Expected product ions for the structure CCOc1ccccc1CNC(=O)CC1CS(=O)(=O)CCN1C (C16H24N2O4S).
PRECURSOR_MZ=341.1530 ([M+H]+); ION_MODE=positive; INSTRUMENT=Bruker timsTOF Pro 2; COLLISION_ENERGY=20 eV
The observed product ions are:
abundant, >30%:
135.081	148.043	341.153
less abundant, 5-30%:
177.092	194.118
low abundance, <5%:
91.054	149.060	150.039	219.080
